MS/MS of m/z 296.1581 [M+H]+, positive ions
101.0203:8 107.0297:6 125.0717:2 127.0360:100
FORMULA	C15H19F2N3O
SMILES	O=C1NCCN1C1CCN(Cc2cc(F)cc(F)c2)CC1
INSTRUMENT	Bruker timsTOF Pro 2
COLLISION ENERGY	60 eV
CCS	164.8
